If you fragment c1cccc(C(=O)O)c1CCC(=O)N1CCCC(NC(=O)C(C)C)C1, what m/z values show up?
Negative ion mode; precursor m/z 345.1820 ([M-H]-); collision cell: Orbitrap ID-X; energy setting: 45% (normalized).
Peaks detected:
**+++ >30%** 169.1339
**++ 5-30%** 86.0606, 131.0496, 167.1183
**+ <5%** 164.0509
